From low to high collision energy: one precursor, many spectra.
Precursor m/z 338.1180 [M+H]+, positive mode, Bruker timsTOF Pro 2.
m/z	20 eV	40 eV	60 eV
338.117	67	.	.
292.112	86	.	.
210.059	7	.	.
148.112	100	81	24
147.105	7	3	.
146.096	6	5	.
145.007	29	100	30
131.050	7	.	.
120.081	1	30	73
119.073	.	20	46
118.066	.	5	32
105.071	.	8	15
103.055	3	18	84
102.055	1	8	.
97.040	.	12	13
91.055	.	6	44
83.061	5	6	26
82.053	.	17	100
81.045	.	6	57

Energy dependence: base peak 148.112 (C10H14N+) at low CE -> 82.053 (C4H6N2+) at high CE.
{"fragments": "292.112 C14H18N3O2S+, 148.112 C10H14N+, 145.007 C4H5N2O2S+, 120.081 C8H10N+, 119.073 C8H9N+, 118.066 C8H8N+, 105.071 C8H9+, 103.055 C8H7+", "formula": "C15H19N3O4S", "smiles": "CCN(C(Cc1ccccc1)C(=O)O)S(=O)(=O)c1cnn(C)c1", "name": "2-(N-ethyl-1-methyl-1H-pyrazole-4-sulfonamido)-3-phenylpropanoic acid"}
